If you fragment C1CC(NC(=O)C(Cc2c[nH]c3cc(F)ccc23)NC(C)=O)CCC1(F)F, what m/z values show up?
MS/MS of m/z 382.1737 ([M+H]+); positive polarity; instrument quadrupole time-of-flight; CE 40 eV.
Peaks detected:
m_z = { 99.062,136.094,148.056,150.072,160.057,162.072,177.083,187.067,188.051,201.083,205.078,219.094 };
int = { 3,3,5,15,3,4,100,12,16,4,18,14 };
assignment = ["C6H8F+","C6H12F2N+","C6H8F2NO+","C6H10F2NO+","C7H8F2NO+","C7H10F2NO+","C7H11F2N2O+","C8H9F2N2O+","C8H8F2NO2+","C9H11F2N2O+","C8H11F2N2O2+","C9H13F2N2O2+"]
